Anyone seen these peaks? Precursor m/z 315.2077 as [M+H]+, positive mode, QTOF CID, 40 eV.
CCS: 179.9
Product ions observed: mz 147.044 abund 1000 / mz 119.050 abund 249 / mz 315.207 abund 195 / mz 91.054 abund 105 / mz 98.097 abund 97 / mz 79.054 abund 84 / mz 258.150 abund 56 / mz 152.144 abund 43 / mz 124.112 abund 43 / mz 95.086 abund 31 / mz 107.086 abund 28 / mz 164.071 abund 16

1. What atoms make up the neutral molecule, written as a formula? C19H26N2O2
2. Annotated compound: 1-(1,3-dihydro-2-benzofuran-5-carbonyl)-1'-ethyl-2,2'-bipyrrolidine
3. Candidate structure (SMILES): CCN1CCCC1C1CCCN1C(=O)c1ccc2c(c1)COC2
